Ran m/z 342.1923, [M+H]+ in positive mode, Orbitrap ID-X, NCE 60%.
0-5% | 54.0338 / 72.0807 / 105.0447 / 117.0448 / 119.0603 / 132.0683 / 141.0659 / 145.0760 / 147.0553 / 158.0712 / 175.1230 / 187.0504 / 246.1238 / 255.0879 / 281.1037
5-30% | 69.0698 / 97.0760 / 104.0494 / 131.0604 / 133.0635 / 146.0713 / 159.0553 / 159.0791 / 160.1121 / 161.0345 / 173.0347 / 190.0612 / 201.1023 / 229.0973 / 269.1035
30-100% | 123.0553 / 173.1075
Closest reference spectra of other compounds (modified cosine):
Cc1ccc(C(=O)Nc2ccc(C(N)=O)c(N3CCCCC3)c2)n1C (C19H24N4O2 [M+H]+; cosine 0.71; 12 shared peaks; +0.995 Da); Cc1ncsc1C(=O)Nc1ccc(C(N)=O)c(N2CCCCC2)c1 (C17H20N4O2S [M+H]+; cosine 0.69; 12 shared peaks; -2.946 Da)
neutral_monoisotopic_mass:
341.1852
What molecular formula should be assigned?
C18H23N5O2
Fragment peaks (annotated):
269.1035 C14H13N4O2+, 229.0973 C13H13N2O2+, 201.1023 C12H13N2O+, 190.0612 C9H8N3O2+, 173.1075 C11H13N2+, 173.0347 C9H5N2O2+, 123.0553 C6H7N2O+, 104.0494 C7H6N+
Structural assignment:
Cc1cc(C(=O)Nc2ccc(C(N)=O)c(N3CCCCC3)c2)n(C)n1
